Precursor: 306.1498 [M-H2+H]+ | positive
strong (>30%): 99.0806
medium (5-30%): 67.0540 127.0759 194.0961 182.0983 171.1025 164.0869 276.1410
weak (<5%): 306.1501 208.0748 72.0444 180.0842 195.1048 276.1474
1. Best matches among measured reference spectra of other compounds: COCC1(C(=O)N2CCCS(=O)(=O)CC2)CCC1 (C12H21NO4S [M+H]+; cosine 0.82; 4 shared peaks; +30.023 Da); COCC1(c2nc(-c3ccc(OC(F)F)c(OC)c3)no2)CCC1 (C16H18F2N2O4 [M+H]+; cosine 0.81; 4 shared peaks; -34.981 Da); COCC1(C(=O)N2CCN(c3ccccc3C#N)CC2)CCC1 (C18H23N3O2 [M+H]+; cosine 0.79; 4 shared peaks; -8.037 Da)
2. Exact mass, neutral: 307.1584
3. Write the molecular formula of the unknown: C17H22FNO3
4. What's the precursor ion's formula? C17H21FNO3+
5. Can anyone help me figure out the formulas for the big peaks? 276.1410 C16H19FNO2+; 194.0961 C14H12N+; 182.0983 C10H13FNO+; 171.1025 C9H15O3+; 164.0869 C10H11FN+; 127.0759 C7H11O2+; 99.0806 C6H11O+; 67.0540 C5H7+
6. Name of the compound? 2-(2-fluorophenyl)-4-[1-(methoxymethyl)cyclobutanecarbonyl]morpholine
7. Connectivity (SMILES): COCC1(C(=O)N2CCOC(c3ccccc3F)C2)CCC1
8. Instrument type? Bruker timsTOF Pro 2
9. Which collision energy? 20 eV
10. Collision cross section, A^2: 166.1
